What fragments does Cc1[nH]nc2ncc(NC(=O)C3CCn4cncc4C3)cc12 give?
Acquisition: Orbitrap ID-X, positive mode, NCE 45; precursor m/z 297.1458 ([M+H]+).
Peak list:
-----
* 81.044=13 <C4H5N2+>
* 94.065=19 <C6H8N+>
* 104.049=17 <C7H6N+>
* 119.060=7 <C7H7N2+>
* 121.076=100 <C7H9N2+>
* 149.070=18 <C8H9N2O+>
* 149.082=15 <C7H9N4+>
* 297.146=46 <C15H17N6O+>
-----
